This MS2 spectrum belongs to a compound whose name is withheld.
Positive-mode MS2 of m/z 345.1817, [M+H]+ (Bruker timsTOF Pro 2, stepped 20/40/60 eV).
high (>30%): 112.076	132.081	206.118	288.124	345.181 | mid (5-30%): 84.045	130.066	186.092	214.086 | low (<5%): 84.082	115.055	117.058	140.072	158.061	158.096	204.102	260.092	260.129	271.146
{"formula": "C19H24N2O4", "smiles": "CCOC(=O)C1CCN(C(=O)C2CC(=O)N(CC)C2)c2ccccc21"}
